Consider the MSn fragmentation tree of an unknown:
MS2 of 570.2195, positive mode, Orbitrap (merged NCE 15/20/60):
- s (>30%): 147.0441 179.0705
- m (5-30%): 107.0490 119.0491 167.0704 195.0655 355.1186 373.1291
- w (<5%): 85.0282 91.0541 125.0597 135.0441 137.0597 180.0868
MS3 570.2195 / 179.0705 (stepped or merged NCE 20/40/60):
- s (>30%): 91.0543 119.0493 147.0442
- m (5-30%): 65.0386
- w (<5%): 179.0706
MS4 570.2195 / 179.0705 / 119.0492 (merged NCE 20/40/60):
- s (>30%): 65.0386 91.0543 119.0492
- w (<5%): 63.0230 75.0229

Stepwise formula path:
C26H36NO13+, minus C16H25NO10 gives C10H11O3+, minus C2H4O2 gives C8H7O+
Question: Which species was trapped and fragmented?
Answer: [M+NH4]+
Question: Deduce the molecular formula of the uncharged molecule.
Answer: C26H32O13
Question: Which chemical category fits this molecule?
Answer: Lignans, neolignans and related compounds > Lignan glycosides
Question: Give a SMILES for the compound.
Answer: Oc1ccc(C2OCC3(O)C(c4ccc(OC5OC(CO)C(O)C(O)C5O)c(OC)c4)OCC23O)cc1OC
Question: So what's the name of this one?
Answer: Prinsepiol-4-O-Beta-D-Glucopyranoside
